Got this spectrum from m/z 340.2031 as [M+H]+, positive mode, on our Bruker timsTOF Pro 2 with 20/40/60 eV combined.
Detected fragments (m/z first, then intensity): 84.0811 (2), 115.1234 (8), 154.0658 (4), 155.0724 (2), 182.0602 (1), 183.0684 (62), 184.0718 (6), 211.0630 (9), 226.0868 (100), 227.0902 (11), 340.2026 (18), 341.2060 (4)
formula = C20H25N3O2
smiles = CNCC1CCN(C(=O)c2ccccc2Nc2cccc(OC)c2)C1
